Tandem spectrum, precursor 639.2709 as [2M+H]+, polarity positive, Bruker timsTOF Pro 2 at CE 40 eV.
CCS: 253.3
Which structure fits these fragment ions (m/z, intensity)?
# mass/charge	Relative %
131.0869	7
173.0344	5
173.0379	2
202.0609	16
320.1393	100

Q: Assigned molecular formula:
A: C19H17N3O2
Q: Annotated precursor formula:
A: C38H35N6O4+
Q: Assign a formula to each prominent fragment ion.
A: 320.1393 C19H18N3O2+, 202.0609 C10H8N3O2+, 173.0344 C9H5N2O2+, 131.0869 C10H11+
Q: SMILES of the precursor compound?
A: c1cccc2c(C(=O)N3CCC(c4ccccc4)C3)n[nH]c(=O)c12
